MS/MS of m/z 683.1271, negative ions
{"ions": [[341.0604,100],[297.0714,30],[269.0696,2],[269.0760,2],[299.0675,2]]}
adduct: [2M-H]-
formula: C17H14N2O4S
smiles: O=C1CSc2ccc(C(=O)NCc3cccc(C(=O)O)c3)cc2N1
instrument: Bruker timsTOF Pro 2
collision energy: 40 eV
ccs: 260.3
